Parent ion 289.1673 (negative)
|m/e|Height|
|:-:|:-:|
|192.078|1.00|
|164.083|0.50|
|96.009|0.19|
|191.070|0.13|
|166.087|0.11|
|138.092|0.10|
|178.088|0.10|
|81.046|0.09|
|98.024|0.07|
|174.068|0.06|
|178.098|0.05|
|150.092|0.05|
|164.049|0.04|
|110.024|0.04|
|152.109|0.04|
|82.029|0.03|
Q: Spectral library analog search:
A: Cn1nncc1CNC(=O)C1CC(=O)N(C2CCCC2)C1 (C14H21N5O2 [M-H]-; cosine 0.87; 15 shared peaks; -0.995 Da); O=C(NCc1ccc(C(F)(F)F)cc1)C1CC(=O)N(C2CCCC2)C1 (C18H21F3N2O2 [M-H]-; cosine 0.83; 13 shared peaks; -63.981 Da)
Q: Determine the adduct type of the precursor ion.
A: [M-H]-
Q: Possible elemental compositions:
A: C15H22N4O2 (+1.0 ppm), C12H23FN4O3 (-2.9 ppm), C10H23ClN8 (+4.0 ppm), C10H22F4N4O (+5.5 ppm); 11 CHNOPSFCl formulas within 10 ppm
Q: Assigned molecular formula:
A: C15H22N4O2
Q: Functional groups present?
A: amide; lactam; pyrazole
Q: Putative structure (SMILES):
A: Cn1nccc1CNC(=O)C1CC(=O)N(C2CCCC2)C1
Q: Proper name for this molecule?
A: 1-cyclopentyl-N-[(1-methyl-1H-pyrazol-5-yl)methyl]-5-oxopyrrolidine-3-carboxamide
Q: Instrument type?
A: Bruker timsTOF Pro 2
Q: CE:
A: 40 eV
Q: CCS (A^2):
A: 175.3
